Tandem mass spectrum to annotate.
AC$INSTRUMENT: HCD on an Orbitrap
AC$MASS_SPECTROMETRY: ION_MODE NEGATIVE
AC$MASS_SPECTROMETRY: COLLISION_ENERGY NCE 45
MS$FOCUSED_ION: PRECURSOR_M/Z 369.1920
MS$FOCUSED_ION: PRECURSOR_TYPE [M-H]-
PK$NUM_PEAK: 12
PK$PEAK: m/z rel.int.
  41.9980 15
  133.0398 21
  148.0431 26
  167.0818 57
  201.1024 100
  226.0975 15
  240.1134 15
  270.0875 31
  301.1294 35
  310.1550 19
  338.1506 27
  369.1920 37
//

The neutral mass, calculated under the [M-H]- assumption, is 369.1920 + 1.0073 = 370.1993 Da.
Neutral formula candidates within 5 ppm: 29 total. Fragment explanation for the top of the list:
C13H23FN10O2 +0.9 ppm, 70%
C10H24F2N10O3 -2.2 ppm, 87%
C20H26N4O3 -3.3 ppm, 93%
C11H28FN8O3P -3.6 ppm, 87%
Looks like C20H26N4O3 is the answer: fragments fit, -3.3 ppm, RDBE 10.
Observed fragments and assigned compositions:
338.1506 C19H20N3O3-, loss of methylamine (CH5N)
310.1550 C18H20N3O2-, loss of C2H5NO
301.1294 C15H17N4O3-, loss of C5H8
270.0875 C14H12N3O3-, loss of C6H13N
201.1024 C12H13N2O-, loss of C8H12N2O2
167.0818 C8H11N2O2-, loss of C12H14N2O
133.0398 C7H5N2O-, loss of C13H20N2O2
Fragments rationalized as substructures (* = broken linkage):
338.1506 *C(=O)C1CCCCN1C(=O)c1ccc2c(c1)[nH]c(=O)n2C1CCCC1
310.1550 *C1CCCCN1C(=O)c1ccc2c(c1)[nH]c(=O)n2C1CCCC1
301.1294 *n1c(=O)[nH]c2cc(C(=O)N3CCCCC3C(=O)NC)ccc21
270.0875 *C(=O)C1CCCCN1C(=O)c1ccc2c(c1)[nH]c(=O)n2*
Assigned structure C1CCN(C(=O)c2ccc3c(c2)[nH]c(=O)n3C2CCCC2)C(C(=O)NC)C1; molecular formula C20H26N4O3.
